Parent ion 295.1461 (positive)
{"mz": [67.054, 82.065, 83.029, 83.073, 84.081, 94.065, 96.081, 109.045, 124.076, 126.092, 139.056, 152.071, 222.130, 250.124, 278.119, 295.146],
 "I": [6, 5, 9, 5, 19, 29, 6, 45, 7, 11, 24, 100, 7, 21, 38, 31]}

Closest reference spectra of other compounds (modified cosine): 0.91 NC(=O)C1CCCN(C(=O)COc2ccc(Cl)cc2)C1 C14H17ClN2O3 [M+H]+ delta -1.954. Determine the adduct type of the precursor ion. [M+H]+. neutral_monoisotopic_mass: 294.1380. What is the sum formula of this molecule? C15H19FN2O3. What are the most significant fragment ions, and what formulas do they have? 278.119 C15H17FNO3+; 250.124 C14H17FNO2+; 139.056 C8H8FO+; 109.045 C7H6F+; 94.065 C6H8N+. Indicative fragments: 109.045 = fluorobenzyl, 84.081 = tetrahydropyridinium (piperidine type). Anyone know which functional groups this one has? amide, benzene ring, piperidine, aryl fluoride. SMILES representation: Cc1ccc(F)cc1OCC(=O)N1CCCC(C(N)=O)C1. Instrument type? Bruker timsTOF Pro 2. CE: stepped 20/40/60 eV. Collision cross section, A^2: 167.3.
